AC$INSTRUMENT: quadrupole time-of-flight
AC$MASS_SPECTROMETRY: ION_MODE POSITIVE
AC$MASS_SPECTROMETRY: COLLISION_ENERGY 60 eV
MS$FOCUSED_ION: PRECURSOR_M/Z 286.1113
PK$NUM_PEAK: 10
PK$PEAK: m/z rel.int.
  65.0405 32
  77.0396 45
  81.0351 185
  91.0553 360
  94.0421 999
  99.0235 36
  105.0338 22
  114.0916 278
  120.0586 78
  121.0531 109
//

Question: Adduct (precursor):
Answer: [M+H]+
Question: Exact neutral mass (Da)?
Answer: 285.1035
Question: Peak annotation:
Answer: 120.0586 C8H8O+, 114.0916 C6H12NO+, 94.0421 C6H6O+, 91.0553 C7H7+, 81.0351 C5H5O+
Question: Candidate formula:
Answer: C13H19NO4S
Question: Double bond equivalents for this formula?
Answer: 5
Question: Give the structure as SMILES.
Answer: CCCC(=O)NCCOc1ccc(S(C)(=O)=O)cc1
